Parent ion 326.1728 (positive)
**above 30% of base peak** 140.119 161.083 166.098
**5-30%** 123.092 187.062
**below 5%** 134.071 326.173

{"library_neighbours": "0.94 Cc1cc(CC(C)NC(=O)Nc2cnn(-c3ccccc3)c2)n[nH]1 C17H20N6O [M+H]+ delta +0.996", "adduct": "[M+H]+", "formula": "C16H19N7O", "fragments": "187.062 C9H7N4O+, 166.098 C8H12N3O+, 161.083 C8H9N4+, 140.119 C7H14N3+, 123.092 C7H11N2+", "smiles": "Cc1cc(CC(C)NC(=O)Nc2cnn(-c3ccccn3)c2)n[nH]1", "instrument": "Bruker timsTOF Pro 2", "collision_energy": "20 eV", "ccs": "182.6"}
